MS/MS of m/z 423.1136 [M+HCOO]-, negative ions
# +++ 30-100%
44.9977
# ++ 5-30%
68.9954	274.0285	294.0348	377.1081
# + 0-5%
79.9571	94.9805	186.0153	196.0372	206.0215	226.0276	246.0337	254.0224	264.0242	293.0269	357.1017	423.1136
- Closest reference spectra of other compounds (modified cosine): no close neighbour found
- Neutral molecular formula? C17H16F6N2O
- Any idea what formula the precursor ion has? C18H17F6N2O3-
- Interpreted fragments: 377.1081 C17H15F6N2O-, 68.9954 CF3-
- Chemotaxonomic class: Quinolines and derivatives / 4-quinolinemethanols
- Give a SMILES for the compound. OC(c1cc(C(F)(F)F)nc2c(C(F)(F)F)cccc12)C1CCCCN1
- Putative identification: mefloquine
- Instrument: Orbitrap ID-X, MSn scans merged into one pseudo-MS2
- Collision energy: stepped or merged NCE 15/20/40/60
